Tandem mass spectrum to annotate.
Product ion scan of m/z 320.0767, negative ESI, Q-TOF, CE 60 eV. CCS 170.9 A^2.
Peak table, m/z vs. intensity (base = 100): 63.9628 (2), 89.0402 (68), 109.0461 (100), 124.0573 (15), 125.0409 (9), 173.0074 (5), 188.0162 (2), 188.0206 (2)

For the [M-H]- case the neutral comes to 320.0767 + 1.0073 = 321.0840 Da.
67 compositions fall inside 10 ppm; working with C16H16FNO3S (+1.5 ppm; RDBE 9).
Peak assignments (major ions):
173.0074 C7H6FO2S-, loss of C9H9NO
109.0461 C7H6F-, loss of C9H9NO3S
89.0402 C7H5-, loss of C9H10FNO3S
Pretty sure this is N(C1c2ccccc2CC1O)S(=O)(=O)c1cc(C)cc(F)c1 - formula checks out as C16H16FNO3S.
